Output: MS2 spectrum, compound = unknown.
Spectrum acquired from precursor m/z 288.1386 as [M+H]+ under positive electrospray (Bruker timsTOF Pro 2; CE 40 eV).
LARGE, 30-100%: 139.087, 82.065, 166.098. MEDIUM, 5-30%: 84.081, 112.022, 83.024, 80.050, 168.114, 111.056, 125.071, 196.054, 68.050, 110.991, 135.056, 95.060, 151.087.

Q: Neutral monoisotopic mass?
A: 287.1304
Q: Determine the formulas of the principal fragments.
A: 168.114 C8H14N3O+; 166.098 C8H12N3O+; 139.087 C7H11N2O+; 112.022 C5H6NS+; 84.081 C5H10N+; 83.024 C3H3N2O+; 82.065 C5H8N+; 80.050 C5H6N+
Q: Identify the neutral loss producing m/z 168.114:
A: C4H8O2S
Q: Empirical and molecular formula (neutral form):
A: C12H21N3O3S
Q: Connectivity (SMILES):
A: CCCCS(=O)(=O)N1CCCC(c2nc(C)no2)C1
